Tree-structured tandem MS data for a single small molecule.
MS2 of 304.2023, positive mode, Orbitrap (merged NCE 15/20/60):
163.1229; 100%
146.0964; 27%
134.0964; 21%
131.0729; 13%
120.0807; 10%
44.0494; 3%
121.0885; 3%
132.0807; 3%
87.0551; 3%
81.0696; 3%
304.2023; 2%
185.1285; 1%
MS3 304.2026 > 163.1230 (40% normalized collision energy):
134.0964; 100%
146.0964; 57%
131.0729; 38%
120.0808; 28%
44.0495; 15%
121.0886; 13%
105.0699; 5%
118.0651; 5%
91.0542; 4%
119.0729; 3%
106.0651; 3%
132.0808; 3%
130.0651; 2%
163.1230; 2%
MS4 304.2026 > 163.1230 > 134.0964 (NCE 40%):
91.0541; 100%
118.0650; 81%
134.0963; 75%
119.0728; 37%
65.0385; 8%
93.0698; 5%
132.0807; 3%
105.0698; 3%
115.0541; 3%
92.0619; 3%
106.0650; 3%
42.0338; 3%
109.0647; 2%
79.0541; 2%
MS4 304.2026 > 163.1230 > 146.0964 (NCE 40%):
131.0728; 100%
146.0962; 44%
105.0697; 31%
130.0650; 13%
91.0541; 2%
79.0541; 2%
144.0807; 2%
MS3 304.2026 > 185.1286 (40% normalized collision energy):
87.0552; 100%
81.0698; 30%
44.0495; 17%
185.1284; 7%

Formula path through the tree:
C17H26N3O2+ -(C7H11NO2)-> C10H15N2+ -(CH3N)-> C9H12N+
C17H26N3O2+ -(C7H11NO2)-> C10H15N2+ -(H3N)-> C10H12N+
C17H26N3O2+ -(C8H9N)-> C9H17N2O2+
{"adduct": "[M+H]+", "formula": "C17H25N3O2", "smiles": "CN1CCN(C(=O)NC2CCC(O)CC2)Cc2ccccc21", "name": "1-methyl-N-[(1r,4r)-4-hydroxycyclohexyl]-2,3,4,5-tetrahydro-1H-1,4-benzodiazepine-4-carboxamide"}
